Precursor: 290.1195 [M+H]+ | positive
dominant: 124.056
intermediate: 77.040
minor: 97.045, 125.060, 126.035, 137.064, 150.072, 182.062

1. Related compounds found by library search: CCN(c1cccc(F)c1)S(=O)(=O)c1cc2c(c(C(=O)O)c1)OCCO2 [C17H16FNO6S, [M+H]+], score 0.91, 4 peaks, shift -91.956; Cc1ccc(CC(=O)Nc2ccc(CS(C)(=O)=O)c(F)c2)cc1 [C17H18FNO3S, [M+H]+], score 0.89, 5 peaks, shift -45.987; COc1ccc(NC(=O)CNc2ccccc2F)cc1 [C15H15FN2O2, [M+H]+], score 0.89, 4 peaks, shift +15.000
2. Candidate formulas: C7H18F2N5O3P (+2.4 ppm), C16H16FNO3 (+2.8 ppm), C11H17ClFN5O (+5.7 ppm), C9H13F2N7O2 (+8.1 ppm), C11H19N3O4S (+9.0 ppm); 30 CHNOPSFCl formulas within 10 ppm
3. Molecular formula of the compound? C16H16FNO3
4. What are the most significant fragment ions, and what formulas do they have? 137.064 C8H8FN+, 124.056 C7H7FN+, 97.045 C6H6F+
5. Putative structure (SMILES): O=C(O)Cc1ccc(NC(=O)C2CC3C=CC2C3)cc1F
6. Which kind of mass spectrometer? Bruker timsTOF Pro 2
7. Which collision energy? 60 eV
8. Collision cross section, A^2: 171.4
